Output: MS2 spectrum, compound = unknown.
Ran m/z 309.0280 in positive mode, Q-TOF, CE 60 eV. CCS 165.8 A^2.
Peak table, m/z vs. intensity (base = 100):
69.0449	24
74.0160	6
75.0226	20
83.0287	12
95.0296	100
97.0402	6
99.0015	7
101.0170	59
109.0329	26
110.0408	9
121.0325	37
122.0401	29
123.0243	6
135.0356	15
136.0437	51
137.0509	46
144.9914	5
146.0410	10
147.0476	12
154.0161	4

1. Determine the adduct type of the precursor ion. [M+H]+
2. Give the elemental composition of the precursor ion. C12H10FN4OS2+
3. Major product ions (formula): 137.0509 C7H6FN2+, 136.0437 C7H5FN2+, 101.0170 C3H5N2S+, 95.0296 C6H4F+, 75.0226 C6H3+
4. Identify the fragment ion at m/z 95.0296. C6H4F+
5. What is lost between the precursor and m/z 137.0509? C5H4N2OS2
6. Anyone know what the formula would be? C12H9FN4OS2
7. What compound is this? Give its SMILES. Cc1nnc(SCc2nc(-c3ccc(F)cc3)no2)s1
